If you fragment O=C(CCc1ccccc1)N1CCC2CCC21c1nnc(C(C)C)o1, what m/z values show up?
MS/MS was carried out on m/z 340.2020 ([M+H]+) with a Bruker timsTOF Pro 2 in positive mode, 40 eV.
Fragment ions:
208.1455 12
191.1184 3
180.1144 7
139.0872 4
138.1033 36
127.0871 12
121.0767 14
113.0712 7
111.0556 2
105.0703 50
96.0813 100
94.0654 2
91.0546 8
82.0656 30
79.0551 3
77.0387 3
CCS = 178.5
